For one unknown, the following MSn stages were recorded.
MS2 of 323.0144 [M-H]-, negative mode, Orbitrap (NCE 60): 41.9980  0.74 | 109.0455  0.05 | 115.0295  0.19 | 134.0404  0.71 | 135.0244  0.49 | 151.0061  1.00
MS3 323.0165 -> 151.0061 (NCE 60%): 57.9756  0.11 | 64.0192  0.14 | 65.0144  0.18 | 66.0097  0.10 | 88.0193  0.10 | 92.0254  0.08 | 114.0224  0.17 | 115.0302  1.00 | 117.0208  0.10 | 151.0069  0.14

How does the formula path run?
C15H10Cl2FN2O- -(C8H6ClFO)-> C7H4ClN2-
Question: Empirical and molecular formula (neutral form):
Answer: C15H11Cl2FN2O
Question: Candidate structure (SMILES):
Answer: O=C(Cc1ccc(F)cc1)NN=Cc1ccc(Cl)cc1Cl
